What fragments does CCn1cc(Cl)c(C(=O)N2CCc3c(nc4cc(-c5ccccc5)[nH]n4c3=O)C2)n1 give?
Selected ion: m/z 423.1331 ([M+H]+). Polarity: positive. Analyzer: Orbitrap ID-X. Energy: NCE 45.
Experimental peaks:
{"mzs": [128.9851,146.9957,157.0164,175.0271,222.1030,238.0982,265.1089,423.1336], "intensities": [12,2,76,100,7,2,5,3], "label": ["C4H2ClN2O+","","C6H6ClN2O+","","C14H12N3+","C14H12N3O+","C15H13N4O+","C21H20ClN6O2+"]}
